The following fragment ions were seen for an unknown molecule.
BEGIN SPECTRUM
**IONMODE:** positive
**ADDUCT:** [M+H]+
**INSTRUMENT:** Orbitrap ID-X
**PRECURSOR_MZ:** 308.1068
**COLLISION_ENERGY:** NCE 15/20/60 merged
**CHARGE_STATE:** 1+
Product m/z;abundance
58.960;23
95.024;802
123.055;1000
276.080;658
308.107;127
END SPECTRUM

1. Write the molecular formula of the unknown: C14H17N3O3S
2. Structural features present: ester, amide, methoxy, thiophene, pyrazole
3. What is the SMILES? CCn1cc(C(=O)Nc2sc(C)c(C)c2C(=O)OC)cn1
